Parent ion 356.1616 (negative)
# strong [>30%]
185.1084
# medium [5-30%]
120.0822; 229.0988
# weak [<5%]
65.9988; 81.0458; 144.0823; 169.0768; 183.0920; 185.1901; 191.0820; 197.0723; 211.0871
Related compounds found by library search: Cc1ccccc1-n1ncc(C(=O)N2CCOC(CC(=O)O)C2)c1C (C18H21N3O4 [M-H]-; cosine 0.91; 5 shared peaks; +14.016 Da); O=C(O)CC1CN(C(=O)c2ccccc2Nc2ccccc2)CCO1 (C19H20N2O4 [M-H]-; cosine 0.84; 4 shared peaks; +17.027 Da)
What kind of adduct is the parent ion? [M-H]-
Which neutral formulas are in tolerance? C19H23N3O4 (+0.1 ppm), C12H29ClN5O3P (-2.2 ppm), C14H24ClN7O2 (+2.5 ppm), C12H28N3O7P (+6.7 ppm), C19H23F4NO (-7.6 ppm); 53 CHNOPSFCl formulas within 10 ppm
Molecular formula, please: C19H23N3O4
Assign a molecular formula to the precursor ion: C19H22N3O4-
Assign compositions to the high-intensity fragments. 185.1084 C12H13N2-
Compound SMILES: Cc1ccc(C)c(-n2ncc(C(=O)N3CCOC(CC(=O)O)C3)c2C)c1
Instrument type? Bruker timsTOF Pro 2
Energy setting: 40 eV
CCS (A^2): 185.7
